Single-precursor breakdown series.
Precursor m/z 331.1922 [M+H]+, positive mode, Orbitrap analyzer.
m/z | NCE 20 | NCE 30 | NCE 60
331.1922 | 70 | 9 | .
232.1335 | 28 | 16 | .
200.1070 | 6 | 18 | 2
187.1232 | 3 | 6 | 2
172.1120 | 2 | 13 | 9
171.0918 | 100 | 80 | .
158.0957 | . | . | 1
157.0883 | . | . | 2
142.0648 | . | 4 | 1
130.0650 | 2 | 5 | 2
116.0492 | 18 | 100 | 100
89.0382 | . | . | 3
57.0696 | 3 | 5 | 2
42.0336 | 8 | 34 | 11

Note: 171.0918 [C11H11N2+] is the top peak at low CE, replaced by 116.0492 [C8H6N+] once the energy is high.
- Formula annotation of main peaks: 172.1120 C12H14N+, 171.0918 C11H11N2+, 116.0492 C8H6N+, 42.0336 C2H4N+
- Identify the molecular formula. C21H22N4
- Molecular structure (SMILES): CC(C)c1nc2ccccc2n1C1CN(Cc2cccc(C#N)c2)C1
